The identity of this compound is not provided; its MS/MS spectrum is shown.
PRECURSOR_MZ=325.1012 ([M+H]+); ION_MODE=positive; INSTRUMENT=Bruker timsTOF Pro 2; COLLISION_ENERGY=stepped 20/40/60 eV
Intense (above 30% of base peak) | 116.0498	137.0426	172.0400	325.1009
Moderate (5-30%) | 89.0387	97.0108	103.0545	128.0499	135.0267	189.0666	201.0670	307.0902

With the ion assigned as [M+H]+, the free molecule has mass 325.1012 - 1.0073 = 324.0939.
formula_candidates=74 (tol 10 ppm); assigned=C18H16N2O2S; error=+2.1 ppm; rdbe=12
Fragment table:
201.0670 C11H9N2O2+, loss of C7H8S
189.0666 C10H9N2O2+, loss of C8H8S
172.0400 C10H6NO2+, loss of C8H11NS
137.0426 C8H9S+, loss of C10H8N2O2
128.0499 C9H6N+, loss of C9H11NO2S
116.0498 C8H6N+, loss of C10H11NO2S
97.0108 C5H5S+, loss of C13H12N2O2
Annotation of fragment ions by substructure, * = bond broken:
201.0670 *CN(*)C(=O)c1cc2ccccc2[nH]c1=O
189.0666 *N(*)C(=O)c1cc2ccccc2[nH]c1=O
172.0400 *C(=O)c1cc2ccccc2[nH]c1=O
137.0426 *CCCC(*)c1ccsc1
We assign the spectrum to 3-[2-(thiophen-3-yl)pyrrolidine-1-carbonyl]-1,2-dihydroquinolin-2-one, formula C18H16N2O2S, SMILES O=C(c1cc2ccccc2[nH]c1=O)N1CCCC1c1ccsc1.
